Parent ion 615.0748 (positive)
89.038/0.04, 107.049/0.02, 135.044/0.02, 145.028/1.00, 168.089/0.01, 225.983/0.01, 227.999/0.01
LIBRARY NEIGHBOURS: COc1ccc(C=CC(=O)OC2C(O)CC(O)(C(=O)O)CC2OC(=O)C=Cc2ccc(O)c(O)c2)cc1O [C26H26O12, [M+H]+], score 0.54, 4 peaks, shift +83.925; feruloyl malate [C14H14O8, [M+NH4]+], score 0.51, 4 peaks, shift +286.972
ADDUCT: [M+H]+
CANDIDATE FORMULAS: C21H19Cl2F2N10O4P (+0.3 ppm), C29H24Cl2N2O7S (-1.0 ppm), C25H22ClF6O7P (-3.4 ppm); 582 CHNOPSFCl formulas within 5 ppm
FORMULA: C29H24Cl2N2O7S
PRECURSOR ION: C29H25Cl2N2O7S+
FRAGMENTS: 145.028 C9H5O2+, 89.038 C7H5+
SMILES: c1(C(=O)N2CCc3c(cc(Cl)c(C(=O)NC(Cc4cccc(S(C)(=O)=O)c4)C(=O)O)c3Cl)C2)ccc2ccoc2c1
NAME: Lifitegrast
INSTRUMENT: Orbitrap ID-X
COLLISION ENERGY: NCE 60%
